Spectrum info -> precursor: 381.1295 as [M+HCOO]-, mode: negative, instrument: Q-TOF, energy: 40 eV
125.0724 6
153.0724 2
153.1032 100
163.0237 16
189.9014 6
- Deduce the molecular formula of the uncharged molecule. C14H22F2N2O3S
- Assign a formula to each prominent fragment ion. 163.0237 C6H8FO2S-; 153.1032 C8H13N2O-; 125.0724 C6H9N2O-
- Rings/DBs: 4
- Structure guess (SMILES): O=C(NC1CC1)C1CCCN1S(=O)(=O)CC1CCCC1(F)F
